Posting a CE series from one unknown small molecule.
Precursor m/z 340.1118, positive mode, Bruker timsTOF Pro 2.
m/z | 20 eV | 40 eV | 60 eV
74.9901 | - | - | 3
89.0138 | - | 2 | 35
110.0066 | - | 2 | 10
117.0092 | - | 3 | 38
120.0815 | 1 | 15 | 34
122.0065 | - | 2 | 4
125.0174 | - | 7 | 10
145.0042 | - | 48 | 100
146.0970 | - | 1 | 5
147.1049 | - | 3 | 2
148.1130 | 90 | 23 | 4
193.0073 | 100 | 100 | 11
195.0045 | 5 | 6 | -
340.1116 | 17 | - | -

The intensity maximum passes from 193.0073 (C8H5N2O2S+) at low energy to 145.0042 (C7HN2O2+) at high energy.
Precursor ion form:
[M+H]+
What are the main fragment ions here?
193.0073 C8H5N2O2S+; 148.1130 C10H14N+; 145.0042 C7HN2O2+; 120.0815 C8H10N+; 117.0092 C6HN2O+; 89.0138 C5HN2+
From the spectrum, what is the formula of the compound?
C18H17N3O2S
Identify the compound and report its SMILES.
CSc1[nH]c(=O)c(C(=O)N2CCCc3cc(C)ccc32)cc1C#N
